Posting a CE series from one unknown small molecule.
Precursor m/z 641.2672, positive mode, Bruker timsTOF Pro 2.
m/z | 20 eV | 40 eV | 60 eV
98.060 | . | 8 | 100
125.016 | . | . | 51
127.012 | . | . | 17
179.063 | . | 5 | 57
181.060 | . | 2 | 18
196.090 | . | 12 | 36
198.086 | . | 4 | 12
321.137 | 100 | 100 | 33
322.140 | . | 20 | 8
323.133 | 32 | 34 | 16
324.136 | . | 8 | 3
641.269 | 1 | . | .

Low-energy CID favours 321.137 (C17H22ClN2O2+), whereas high-energy CID favours 98.060 (C5H8NO+).
Adduct:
[2M+H]+
Chemical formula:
C17H21ClN2O2
What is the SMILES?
O=C1CCCC(C(=O)NCC2(c3ccc(Cl)cc3)CCC2)N1
